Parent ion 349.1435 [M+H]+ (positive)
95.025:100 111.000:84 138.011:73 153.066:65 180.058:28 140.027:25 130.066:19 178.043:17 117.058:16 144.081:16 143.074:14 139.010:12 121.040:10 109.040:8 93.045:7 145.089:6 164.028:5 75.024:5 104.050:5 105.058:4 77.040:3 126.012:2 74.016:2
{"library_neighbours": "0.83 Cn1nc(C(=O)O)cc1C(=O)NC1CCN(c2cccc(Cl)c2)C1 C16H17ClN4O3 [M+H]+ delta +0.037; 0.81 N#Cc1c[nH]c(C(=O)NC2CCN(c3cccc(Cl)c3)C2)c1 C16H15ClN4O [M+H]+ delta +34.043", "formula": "C17H21ClN4O2", "precursor_ion": "C17H22ClN4O2+", "smiles": "COCCn1ccc(C(=O)NC2CCN(c3ccc(Cl)cc3)C2)n1", "instrument": "Bruker timsTOF Pro 2", "collision_energy": "60 eV", "ccs": "189.2"}
